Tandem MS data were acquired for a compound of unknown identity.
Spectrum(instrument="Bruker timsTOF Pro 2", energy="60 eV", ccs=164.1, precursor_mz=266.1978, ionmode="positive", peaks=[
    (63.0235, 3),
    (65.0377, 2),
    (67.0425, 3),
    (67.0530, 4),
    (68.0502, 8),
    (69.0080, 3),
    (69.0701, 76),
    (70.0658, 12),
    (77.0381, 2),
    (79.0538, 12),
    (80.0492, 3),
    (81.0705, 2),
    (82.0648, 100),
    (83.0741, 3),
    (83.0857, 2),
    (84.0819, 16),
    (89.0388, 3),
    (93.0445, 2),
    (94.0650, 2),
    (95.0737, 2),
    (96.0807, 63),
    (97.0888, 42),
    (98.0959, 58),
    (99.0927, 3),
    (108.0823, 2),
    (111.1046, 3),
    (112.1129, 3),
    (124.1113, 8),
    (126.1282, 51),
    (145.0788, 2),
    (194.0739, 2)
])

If [M+H]+ is correct, the neutral compound is 266.1978 - 1.0073 = 265.1905 Da.
10 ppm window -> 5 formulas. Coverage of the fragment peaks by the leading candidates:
C13H23N5O +1.0 ppm, 97%
C10H24FN5O2 -3.3 ppm, 55%
C11H28N3O2P -5.2 ppm, 55%
C13H23N5O accounts for the largest share of fragment intensity and is selected (+1.0 ppm, RDBE 5).
My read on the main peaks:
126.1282 C8H16N+, loss of C5H8N4O
98.0959 C6H12N+, loss of C7H12N4O
97.0888 C6H11N+, loss of C7H13N4O
96.0807 C6H10N+, loss of C7H14N4O
84.0819 C5H10N+, loss of C8H14N4O; tetrahydropyridinium (piperidine type)
82.0648 C5H8N+, loss of C8H16N4O
69.0701 C5H9+, loss of C8H15N5O
We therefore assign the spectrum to CCN1CCC(N(C)C(=O)Nc2cn[nH]c2)C(C)C1, a compound of formula C13H23N5O.
